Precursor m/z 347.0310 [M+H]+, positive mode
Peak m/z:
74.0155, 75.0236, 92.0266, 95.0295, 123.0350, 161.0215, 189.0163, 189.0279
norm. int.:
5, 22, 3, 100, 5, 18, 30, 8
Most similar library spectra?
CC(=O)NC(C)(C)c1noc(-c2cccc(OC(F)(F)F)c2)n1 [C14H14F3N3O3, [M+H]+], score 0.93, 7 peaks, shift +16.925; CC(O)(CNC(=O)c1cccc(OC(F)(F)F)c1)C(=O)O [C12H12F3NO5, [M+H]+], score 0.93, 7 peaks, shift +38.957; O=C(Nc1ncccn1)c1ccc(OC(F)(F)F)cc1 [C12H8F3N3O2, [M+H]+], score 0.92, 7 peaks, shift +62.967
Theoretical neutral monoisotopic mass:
346.0235
Candidate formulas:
C13H9F3N2O4S (+0.6 ppm), C17H12FO3PS (+2.4 ppm), C10H10F4N2O5S (-2.7 ppm), C13H12FO8P (-4.8 ppm); 140 CHNOPSFCl formulas within 10 ppm
Which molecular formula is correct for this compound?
C13H9F3N2O4S
Major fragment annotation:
189.0163 C8H4F3O2+; 161.0215 C7H4F3O+; 74.0155 C6H2+
How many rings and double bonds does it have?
9
Annotation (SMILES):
COC(=O)c1cnc(NC(=O)c2ccc(OC(F)(F)F)cc2)s1
Name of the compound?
methyl 2-[4-(trifluoromethoxy)benzamido]-1,3-thiazole-5-carboxylate
Instrument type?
Bruker timsTOF Pro 2
Which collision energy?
60 eV
CCS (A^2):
174.9
